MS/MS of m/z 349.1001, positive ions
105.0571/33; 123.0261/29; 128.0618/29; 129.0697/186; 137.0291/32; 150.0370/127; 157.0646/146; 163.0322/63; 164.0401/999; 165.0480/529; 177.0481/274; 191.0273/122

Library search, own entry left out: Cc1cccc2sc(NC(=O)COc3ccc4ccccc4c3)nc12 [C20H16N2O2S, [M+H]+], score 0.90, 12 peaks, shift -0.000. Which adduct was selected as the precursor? [M+H]+. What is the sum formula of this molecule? C20H16N2O2S. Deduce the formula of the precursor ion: C20H17N2O2S+. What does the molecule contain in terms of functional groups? amide, benzene ring, thiazole. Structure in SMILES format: Cc1ccc2nc(NC(=O)COc3cccc4ccccc34)sc2c1. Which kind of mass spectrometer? Orbitrap ID-X. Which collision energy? NCE 60.
